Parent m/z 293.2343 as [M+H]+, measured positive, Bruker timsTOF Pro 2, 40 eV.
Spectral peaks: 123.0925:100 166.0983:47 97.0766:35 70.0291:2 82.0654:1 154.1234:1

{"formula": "C16H28N4O", "groups": "urea, pyrazole", "smiles": "Cc1c(C(C)NC(=O)N(C)CC2CCCCC2)cnn1C", "name": "1-(cyclohexylmethyl)-3-[1-(1,5-dimethyl-1H-pyrazol-4-yl)ethyl]-1-methylurea"}
